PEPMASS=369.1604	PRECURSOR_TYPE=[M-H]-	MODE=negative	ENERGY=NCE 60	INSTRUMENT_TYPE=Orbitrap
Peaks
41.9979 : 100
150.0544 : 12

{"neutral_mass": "370.1681", "candidate_formulas": "C24H22N2O2 (-1.2 ppm), C9H23F5N8S (-2.6 ppm), C19H25F3N2S (-3.7 ppm); 38 CHNOPSFCl formulas within 5 ppm", "formula": "C24H22N2O2", "precursor_ion": "C24H21N2O2-", "rdbe": "15", "groups": "amide; methoxy; benzene ring; indole", "smiles": "COc1cccc(C(=O)NCC(c2ccccc2)c2c[nH]c3ccccc23)c1"}
